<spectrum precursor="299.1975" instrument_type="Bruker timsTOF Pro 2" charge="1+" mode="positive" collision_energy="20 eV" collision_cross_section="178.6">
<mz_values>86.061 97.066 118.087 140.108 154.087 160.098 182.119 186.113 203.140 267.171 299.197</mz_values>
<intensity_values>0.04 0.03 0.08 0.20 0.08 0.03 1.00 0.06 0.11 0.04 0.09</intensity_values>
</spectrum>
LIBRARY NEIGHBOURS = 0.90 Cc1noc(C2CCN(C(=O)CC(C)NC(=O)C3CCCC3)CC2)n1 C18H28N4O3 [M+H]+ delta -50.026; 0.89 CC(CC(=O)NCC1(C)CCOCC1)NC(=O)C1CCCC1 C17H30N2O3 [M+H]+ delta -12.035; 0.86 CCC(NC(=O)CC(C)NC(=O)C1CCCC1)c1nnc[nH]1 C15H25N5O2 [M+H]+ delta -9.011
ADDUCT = [M+H]+
CANDIDATE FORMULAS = C18H25F3 (-2.1 ppm), C15H26N2O4 (+3.2 ppm), C10H27ClN6O2 (+6.1 ppm), C15H29ClF2O (+9.1 ppm); 16 CHNOPSFCl formulas within 10 ppm
FORMULA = C15H26N2O4
PRECURSOR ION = C15H27N2O4+
GROUPS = ester, amide, methoxy
SMILES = COC(=O)CC(C)NC(=O)CC(C)NC(=O)C1CCCC1
